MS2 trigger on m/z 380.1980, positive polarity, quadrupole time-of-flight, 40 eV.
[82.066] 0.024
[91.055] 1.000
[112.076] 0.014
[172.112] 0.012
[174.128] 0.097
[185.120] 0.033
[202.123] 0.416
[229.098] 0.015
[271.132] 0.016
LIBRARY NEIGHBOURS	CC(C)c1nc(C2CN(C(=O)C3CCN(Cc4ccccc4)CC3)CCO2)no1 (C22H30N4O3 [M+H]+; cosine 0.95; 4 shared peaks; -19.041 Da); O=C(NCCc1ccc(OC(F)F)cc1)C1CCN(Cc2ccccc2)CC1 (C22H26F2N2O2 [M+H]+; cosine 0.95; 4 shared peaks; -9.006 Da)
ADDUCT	[M+H]+
FORMULA	C22H25N3O3
PRECURSOR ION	C22H26N3O3+
FRAGMENTS	202.123 C13H16NO+, 185.120 C13H15N+, 174.128 C12H16N+, 91.055 C7H7+
GROUPS	amide, lactam, tertiary amine, benzene ring, piperidine
SMILES	CN1C(=O)COc2ccc(NC(=O)C3CCN(Cc4ccccc4)CC3)cc21
